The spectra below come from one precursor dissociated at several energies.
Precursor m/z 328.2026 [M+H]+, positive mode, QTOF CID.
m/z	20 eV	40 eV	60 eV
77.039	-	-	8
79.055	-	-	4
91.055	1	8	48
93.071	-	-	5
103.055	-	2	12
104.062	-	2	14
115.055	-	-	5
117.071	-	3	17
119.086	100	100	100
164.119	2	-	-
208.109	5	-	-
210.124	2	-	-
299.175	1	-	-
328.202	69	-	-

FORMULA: C19H25N3O2
SMILES: Cc1cccc(C)c1CN1CC(C(=O)O)C(c2cnn(C)c2C)C1
